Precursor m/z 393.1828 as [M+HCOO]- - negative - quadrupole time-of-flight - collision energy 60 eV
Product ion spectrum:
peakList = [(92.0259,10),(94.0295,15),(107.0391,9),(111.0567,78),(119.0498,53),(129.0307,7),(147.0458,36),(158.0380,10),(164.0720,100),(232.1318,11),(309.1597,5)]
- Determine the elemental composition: C19H25FN2O3
- Propose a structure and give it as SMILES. NC(=O)C1CC(F)CN1C(=O)CCc1cccc(OC2CCCC2)c1
